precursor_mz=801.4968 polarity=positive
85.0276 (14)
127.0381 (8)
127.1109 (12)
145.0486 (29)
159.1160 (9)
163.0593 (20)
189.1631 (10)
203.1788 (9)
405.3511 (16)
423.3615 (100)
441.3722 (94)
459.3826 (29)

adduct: [M+H]+
formula: C42H72O14
precursor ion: C42H73O14+
name: Mogroside II-A2
smiles: C1(O)C(O)C(CO)OC(OCC2OC(OC3CCC4C(=CCC5C4(C)C(O)CC4(C)C(C(C)CCC(O)C(C)(C)O)CCC54C)C3(C)C)C(O)C(O)C2O)C1O
instrument: Orbitrap ID-X
collision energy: NCE 20%
